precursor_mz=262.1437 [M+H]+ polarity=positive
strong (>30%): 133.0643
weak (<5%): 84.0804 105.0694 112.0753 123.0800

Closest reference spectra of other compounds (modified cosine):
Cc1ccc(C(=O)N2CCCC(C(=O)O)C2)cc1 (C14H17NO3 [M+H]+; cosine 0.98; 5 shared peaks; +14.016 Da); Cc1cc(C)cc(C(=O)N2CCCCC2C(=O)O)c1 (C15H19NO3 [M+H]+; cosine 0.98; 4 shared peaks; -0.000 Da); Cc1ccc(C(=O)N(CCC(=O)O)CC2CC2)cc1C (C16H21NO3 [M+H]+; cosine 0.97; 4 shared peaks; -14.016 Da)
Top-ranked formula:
C15H19NO3
Ion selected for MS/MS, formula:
C15H20NO3+
Fragment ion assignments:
133.0643 C9H9O+
Molecular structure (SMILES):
Cc1cc(C)cc(C(=O)N2CCCC(C(=O)O)C2)c1
Instrument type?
Orbitrap ID-X
CE:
30% (normalized)
